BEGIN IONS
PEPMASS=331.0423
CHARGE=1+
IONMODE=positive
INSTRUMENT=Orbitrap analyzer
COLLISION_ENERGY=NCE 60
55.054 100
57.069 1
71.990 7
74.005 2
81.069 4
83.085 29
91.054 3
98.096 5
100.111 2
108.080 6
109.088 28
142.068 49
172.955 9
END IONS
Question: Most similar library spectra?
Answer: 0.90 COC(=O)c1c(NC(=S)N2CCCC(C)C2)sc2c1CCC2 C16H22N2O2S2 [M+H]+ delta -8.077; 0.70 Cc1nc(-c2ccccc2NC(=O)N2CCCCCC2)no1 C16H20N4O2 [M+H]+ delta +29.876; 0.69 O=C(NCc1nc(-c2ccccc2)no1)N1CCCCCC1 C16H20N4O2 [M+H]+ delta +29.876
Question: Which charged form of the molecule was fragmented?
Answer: [M+H]+
Question: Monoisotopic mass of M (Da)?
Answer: 330.0360
Question: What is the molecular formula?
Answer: C14H16Cl2N2OS
Question: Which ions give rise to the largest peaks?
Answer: 172.955 C7H3Cl2O+, 142.068 C7H12NS+, 98.096 C6H12N+, 83.085 C6H11+, 81.069 C6H9+, 71.990 C2H2NS+, 55.054 C4H7+
Question: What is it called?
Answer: N-(1-azepanylcarbonothioyl)-2,4-dichlorobenzamide
Question: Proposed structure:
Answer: O=C(NC(=S)N1CCCCCC1)c1ccc(Cl)cc1Cl
